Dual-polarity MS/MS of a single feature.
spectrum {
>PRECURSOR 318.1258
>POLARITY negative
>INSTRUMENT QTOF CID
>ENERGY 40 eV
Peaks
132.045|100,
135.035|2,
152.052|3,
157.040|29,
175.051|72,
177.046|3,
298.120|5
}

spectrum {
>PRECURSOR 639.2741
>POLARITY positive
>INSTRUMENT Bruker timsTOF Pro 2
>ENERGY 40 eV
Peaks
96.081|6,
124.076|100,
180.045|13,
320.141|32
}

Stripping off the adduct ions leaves 319.1331 from 318.1258 as [M-H]-, 319.1334 from 639.2741 as [2M+H]+.
Molecular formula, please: C16H18FN3O3. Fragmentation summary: from the [2M+H]+ precursor, 320.141 C16H19FN3O3+; 180.045 C9H7FNO2+; 124.076 C7H10NO+; 96.081 C6H10N+. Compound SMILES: O=C(C)Nc1ccc(C(=O)NC2CC(=O)N(C3CC3)C2)cc1F.
